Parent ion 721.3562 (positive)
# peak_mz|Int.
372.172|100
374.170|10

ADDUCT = [2M+Na]+
FORMULA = C18H27N3O2S
PRECURSOR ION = C36H54N6NaO4S2+
INSTRUMENT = Bruker timsTOF Pro 2
COLLISION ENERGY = 20/40/60 eV combined
CCS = 271.7
